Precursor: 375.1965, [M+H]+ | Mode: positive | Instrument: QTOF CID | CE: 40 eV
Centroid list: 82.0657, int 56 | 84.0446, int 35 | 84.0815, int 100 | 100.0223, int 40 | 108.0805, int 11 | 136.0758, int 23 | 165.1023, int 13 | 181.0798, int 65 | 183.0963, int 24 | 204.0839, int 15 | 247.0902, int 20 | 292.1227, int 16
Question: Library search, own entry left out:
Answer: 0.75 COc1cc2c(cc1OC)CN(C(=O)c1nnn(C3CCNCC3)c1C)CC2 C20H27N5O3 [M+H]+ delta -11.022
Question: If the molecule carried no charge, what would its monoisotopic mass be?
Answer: 374.1889
Question: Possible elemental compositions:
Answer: C18H26N6OS (+0.9 ppm), C20H27ClN4O (+5.0 ppm), C20H32F2S2 (-5.7 ppm), C20H35ClS2 (+6.3 ppm); 70 CHNOPSFCl formulas within 10 ppm
Question: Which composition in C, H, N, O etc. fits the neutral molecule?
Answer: C18H26N6OS
Question: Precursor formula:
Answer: C18H27N6OS+
Question: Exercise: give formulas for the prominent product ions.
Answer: 181.0798 C9H13N2S+; 100.0223 C4H6NS+; 84.0815 C5H10N+; 84.0446 C4H6NO+; 82.0657 C5H8N+
Question: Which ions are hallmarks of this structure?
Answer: 84.0815 = tetrahydropyridinium (piperidine type)
Question: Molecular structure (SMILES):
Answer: Cc1csc(C2CCN(C(=O)c3nnn(C4CCNCC4)c3C)CC2)n1
